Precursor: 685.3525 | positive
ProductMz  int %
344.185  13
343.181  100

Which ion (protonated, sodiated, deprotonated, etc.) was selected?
[2M+H]+
Which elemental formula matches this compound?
C15H26N4O3S
Instrument:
Bruker timsTOF Pro 2
Energy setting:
20 eV
CCS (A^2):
275.0
